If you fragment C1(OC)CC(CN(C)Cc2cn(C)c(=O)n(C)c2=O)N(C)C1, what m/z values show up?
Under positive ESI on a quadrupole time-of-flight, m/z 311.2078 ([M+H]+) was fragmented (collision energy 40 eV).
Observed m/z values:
    {"mz": 128.108, "int": 100} C7H14NO+
    {"mz": 96.045, "int": 39} C5H6NO+
    {"mz": 153.067, "int": 31} C7H9N2O2+
    {"mz": 96.082, "int": 26} C6H10N+
    {"mz": 94.066, "int": 7} C6H8N+
    {"mz": 85.065, "int": 5} C5H9O+
    {"mz": 81.058, "int": 4} C5H7N+
    {"mz": 100.077, "int": 3} C5H10NO+
    {"mz": 79.054, "int": 3} C6H7+
    {"mz": 68.050, "int": 2} C4H6N+
    {"mz": 86.061, "int": 2} C4H8NO+
Ion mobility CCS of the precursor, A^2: 171.0
